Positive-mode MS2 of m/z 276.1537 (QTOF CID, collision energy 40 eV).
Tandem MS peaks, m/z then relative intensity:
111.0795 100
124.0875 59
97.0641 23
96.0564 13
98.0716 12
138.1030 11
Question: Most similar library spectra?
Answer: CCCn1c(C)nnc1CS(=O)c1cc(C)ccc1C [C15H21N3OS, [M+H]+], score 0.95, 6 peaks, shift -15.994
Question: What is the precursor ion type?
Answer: [M+H]+
Question: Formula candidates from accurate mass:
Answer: C15H21N3S (+2.9 ppm), C14H26ClNS (-3.7 ppm), C12H19F2N3O2 (+6.9 ppm); 13 CHNOPSFCl formulas within 10 ppm
Question: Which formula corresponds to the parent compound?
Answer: C15H21N3S
Question: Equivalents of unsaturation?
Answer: 7
Question: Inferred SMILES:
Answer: CCCn1c(C)nnc1CSc1cc(C)ccc1C
